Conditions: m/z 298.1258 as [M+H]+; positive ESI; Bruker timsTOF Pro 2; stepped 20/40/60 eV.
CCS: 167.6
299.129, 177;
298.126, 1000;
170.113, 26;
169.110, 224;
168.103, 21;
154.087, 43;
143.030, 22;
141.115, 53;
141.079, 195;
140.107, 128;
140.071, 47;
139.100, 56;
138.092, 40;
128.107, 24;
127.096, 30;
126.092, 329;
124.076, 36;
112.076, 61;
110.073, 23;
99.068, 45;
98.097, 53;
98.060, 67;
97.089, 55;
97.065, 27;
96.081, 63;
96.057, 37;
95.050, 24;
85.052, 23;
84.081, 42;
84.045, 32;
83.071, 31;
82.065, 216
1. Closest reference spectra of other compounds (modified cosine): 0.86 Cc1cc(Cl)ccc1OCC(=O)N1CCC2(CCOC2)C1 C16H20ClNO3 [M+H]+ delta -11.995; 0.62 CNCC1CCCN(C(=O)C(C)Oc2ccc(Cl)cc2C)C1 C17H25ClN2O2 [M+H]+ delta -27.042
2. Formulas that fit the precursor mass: C18H19NOS (-0.7 ppm), C15H17F2NO3 (+2.9 ppm), C11H16FN7S (+4.5 ppm), C8H20N5O5P (-5.7 ppm); 28 CHNOPSFCl formulas within 10 ppm
3. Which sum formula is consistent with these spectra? C15H17F2NO3
4. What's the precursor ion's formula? C15H18F2NO3+
5. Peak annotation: 169.110 C9H15NO2+, 126.092 C7H12NO+, 82.065 C5H8N+
6. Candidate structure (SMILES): O=C(COc1ccc(F)cc1F)N1CCC2(CCOC2)C1
